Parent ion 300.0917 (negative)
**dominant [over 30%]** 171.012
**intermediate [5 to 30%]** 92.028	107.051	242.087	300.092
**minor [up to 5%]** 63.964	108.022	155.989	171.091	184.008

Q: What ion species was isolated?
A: [M-H]-
Q: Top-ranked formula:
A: C13H19NO5S
Q: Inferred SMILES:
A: COc1ccc(S(=O)(=O)N(CC(=O)O)CC(C)C)cc1
Q: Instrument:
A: Bruker timsTOF Pro 2
Q: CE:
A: stepped 20/40/60 eV
Q: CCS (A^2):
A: 171.7
